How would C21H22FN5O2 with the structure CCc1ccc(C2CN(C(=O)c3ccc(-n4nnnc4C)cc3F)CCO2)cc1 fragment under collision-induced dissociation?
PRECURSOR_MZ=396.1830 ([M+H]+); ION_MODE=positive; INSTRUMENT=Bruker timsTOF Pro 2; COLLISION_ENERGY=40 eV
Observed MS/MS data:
70.029:21 108.025:32 122.040:22 131.087:26 133.065:38 149.051:153 163.067:31 164.050:42 177.046:999 251.098:21 252.107:28 281.147:27 353.167:194
